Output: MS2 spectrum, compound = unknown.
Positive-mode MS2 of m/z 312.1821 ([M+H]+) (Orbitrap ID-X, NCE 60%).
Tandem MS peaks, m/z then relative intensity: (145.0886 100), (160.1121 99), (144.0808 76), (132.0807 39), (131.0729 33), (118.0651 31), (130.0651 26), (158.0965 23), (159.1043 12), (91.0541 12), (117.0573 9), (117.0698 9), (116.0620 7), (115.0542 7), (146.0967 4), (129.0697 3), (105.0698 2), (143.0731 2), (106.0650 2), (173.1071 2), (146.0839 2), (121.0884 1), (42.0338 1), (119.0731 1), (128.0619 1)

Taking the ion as [M+H]+, the neutral mass is 312.1821 - 1.0073 = 311.1748 Da.
Filtering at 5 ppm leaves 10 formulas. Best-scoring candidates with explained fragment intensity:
C9H23ClFN9 -0.2 ppm, 73%
C17H21N5O +0.7 ppm, 100%
C14H22FN5O2 -3.0 ppm, 100%
C15H26N3O2P -4.6 ppm, 100%
Tie-break: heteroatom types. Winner C17H21N5O (+0.7 ppm, RDBE 10); runner-up C14H22FN5O2 needs more element kinds.
Given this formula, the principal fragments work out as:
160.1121 C11H14N+, loss of C6H8N4O
145.0886 C10H11N+, loss of C7H11N4O
144.0808 C10H10N+, loss of C7H12N4O
132.0807 C9H10N+, loss of C8H12N4O
131.0729 C9H9N+, loss of C8H13N4O
Q: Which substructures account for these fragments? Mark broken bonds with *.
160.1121 *C1(c2ccc(N(C)C)cc2)CC1
ID: CN(C)c1ccc(C2(C(=O)N3CC(n4cncn4)C3)CC2)cc1  FORMULA: C17H21N5O
